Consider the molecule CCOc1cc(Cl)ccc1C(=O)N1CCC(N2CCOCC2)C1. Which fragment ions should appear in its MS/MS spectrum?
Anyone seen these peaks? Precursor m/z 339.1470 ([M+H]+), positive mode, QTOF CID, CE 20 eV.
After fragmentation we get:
STRONG (> 30 %): 183.021; 339.148. MEDIUM (5–30 %): 155.027; 252.079. WEAK (≤ 5 %): 311.117.
